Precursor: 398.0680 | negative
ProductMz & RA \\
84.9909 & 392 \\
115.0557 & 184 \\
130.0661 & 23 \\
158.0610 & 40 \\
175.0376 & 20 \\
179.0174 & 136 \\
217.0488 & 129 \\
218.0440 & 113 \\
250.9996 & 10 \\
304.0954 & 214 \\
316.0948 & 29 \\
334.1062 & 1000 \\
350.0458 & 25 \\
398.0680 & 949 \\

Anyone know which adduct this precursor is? [M-H]-. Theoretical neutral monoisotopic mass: 399.0752. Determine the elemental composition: C18H16F3NO4S. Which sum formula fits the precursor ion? C18H15F3NO4S-. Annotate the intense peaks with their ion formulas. 334.1062 C18H15F3NO2-, 304.0954 C17H13F3NO-, 179.0174 C9H7O2S-, 115.0557 C9H7-, 84.9909 CF3O-. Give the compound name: N-(2,2-dioxo-3,4-dihydro-1H-2lambda6-benzothiopyran-4-yl)-3-methyl-4-(trifluoromethoxy)benzamide. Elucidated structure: Cc1cc(C(=O)NC2CS(=O)(=O)Cc3ccccc32)ccc1OC(F)(F)F. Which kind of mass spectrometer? Bruker timsTOF Pro 2. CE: stepped 20/40/60 eV. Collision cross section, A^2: 191.1.
